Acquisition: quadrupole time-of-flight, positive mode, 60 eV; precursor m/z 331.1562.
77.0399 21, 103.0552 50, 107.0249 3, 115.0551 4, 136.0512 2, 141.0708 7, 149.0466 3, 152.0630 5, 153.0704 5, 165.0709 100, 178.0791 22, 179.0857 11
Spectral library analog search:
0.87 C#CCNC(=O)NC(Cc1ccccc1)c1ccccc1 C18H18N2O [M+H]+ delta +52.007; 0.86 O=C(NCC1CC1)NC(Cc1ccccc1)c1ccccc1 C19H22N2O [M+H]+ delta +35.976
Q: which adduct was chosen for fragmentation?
[M+H]+
Theoretical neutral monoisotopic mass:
330.1481
Possible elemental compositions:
C13H24F2O7 (-0.3 ppm), C9H21ClF2N8O (-1.7 ppm), C20H18N4O (+2.6 ppm), C19H23ClN2O (-2.9 ppm); 50 CHNOPSFCl formulas within 10 ppm
Which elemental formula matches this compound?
C20H18N4O
Class-specific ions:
77.0399 = phenyl
Calc. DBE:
14
Putative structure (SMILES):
Cc1noc2ncnc(NCC(c3ccccc3)c3ccccc3)c12
Identified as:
N-(2,2-diphenylethyl)-3-methyl-[1,2]oxazolo[5,4-d]pyrimidin-4-amine
